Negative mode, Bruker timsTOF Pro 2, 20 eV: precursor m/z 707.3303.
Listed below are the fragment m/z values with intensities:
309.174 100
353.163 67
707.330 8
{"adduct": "[2M-H]-", "neutral_mass": "354.1692", "formula": "C19H22N4O3", "fragments": "353.163 C19H21N4O3-; 309.174 C18H21N4O-", "smiles": "n1(C2CCCN(C(=O)C3CC3c3cccc(C)c3)C2)cc(C(=O)O)nn1", "name": "rac-1-{1-[(1R,2R)-2-(3-methylphenyl)cyclopropanecarbonyl]piperidin-3-yl}-1H-1,2,3-triazole-4-carboxylic acid"}
